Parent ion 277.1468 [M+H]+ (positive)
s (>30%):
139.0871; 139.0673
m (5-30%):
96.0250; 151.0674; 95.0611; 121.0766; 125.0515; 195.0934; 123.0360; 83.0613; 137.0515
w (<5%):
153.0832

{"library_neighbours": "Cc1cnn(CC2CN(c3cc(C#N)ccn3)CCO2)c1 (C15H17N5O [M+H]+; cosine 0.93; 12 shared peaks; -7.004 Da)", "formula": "C14H17FN4O", "fragments": "139.0871 C7H11N2O+; 139.0673 C7H8FN2+; 96.0250 C5H3FN+", "smiles": "c1(N2CCOC(Cn3cc(C)cn3)C2)ccc(F)cn1", "instrument": "Bruker timsTOF Pro 2", "collision_energy": "40 eV", "ccs": "157.3"}
